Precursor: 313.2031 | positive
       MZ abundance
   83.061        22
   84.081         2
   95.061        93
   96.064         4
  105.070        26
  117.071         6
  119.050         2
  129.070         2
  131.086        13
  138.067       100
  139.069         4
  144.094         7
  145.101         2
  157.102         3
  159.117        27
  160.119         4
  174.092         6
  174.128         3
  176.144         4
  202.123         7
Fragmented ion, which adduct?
[M+H]+
Neutral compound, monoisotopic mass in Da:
312.1950
What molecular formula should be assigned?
C18H24N4O
Annotate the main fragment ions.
159.117 C12H15+; 138.067 C6H8N3O+; 105.070 C8H9+; 95.061 C5H7N2+; 83.061 C4H7N2+
Canonical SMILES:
Cc1ccccc1C1CCN(C(=O)NCc2cnn(C)c2)CC1
MS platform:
Bruker timsTOF Pro 2
Which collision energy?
40 eV
CCS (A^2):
190.1
